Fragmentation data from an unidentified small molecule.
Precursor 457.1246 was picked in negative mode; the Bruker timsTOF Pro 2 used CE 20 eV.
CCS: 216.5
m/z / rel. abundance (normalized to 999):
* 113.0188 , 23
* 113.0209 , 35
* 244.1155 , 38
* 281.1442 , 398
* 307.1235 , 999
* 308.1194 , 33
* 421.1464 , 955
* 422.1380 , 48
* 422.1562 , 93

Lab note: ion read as [M+Cl]-, so M = 457.1246 - 34.9694 = 422.1552 Da.
Formula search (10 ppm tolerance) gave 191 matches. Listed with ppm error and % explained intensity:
C13H27ClN10S2 +0.4 ppm, 98%
C17H22N6O7 +0.5 ppm, 98%
C18H21ClF2N8 +1.5 ppm, 98%
C18H26N6O2S2 -1.6 ppm, 98%
C20H29F3O2S2 -2.2 ppm, 98%
The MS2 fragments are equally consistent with C18H26N6O2S2 and with C17H22N6O7; C18H26N6O2S2 is the formula (-1.6 ppm, RDBE 9).
What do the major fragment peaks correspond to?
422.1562 C18H26N6O2S2-, loss of a chlorine radical (Cl)
421.1464 C18H25N6O2S2-, loss of hydrogen chloride (ClH)
308.1194 C13H18N5O2S-, loss of C5H8ClNS
307.1235 C14H19N4O2S-, loss of C4H7ClN2S
281.1442 C13H21N4OS-, loss of C5H5ClN2OS
Annotation: Cc1cnc(NC(=O)NCC2CCCC(CNC(=O)Nc3ncc(C)s3)C2)s1, C18H26N6O2S2
